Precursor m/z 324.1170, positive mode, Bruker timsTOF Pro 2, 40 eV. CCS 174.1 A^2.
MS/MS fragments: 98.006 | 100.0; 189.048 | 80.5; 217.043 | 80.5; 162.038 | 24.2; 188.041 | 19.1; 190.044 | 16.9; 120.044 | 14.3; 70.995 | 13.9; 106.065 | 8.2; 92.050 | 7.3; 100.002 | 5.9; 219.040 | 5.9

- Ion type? [M+H]+
- Calculate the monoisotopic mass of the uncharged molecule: 323.1092
- Ion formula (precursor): C18H18N3OS+
- What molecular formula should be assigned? C18H17N3OS
- Number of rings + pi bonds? 12
- SMILES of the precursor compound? s1cnc(CNc2cccc(C(=O)N(C)c3ccccc3)c2)c1
